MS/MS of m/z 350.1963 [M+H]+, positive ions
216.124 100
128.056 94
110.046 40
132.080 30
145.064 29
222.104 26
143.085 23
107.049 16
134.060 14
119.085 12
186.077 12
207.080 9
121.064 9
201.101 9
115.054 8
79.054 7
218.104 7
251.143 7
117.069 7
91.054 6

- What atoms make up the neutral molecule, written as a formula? C20H23N5O
- Unsaturation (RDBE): 12
- Assigned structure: CCc1ccc(C2CC(c3ccccc3OC)n3nc(N)nc3N2)cc1
- Which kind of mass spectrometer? Orbitrap ID-X
- Energy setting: NCE 60
